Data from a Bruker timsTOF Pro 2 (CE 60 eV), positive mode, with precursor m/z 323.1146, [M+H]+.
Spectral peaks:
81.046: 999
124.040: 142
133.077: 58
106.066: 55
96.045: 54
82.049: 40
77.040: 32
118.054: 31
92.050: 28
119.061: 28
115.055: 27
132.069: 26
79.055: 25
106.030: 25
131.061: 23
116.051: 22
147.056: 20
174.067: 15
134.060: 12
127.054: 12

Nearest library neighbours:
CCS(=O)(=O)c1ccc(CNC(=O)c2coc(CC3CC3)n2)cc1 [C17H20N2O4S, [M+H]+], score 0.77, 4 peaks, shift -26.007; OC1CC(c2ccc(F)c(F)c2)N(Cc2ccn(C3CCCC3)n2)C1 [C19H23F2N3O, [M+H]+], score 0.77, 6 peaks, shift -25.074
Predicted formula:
C17H14N4O3
Annotate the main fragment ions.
124.040 C6H6NO2+; 106.066 C7H8N+; 81.046 C4H5N2+
Structure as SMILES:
N#Cc1cccc(OCc2ccoc2C(=O)NCc2cc[nH]n2)c1
Identified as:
3-[(3-cyanophenoxy)methyl]-N-[(1H-pyrazol-3-yl)methyl]furan-2-carboxamide
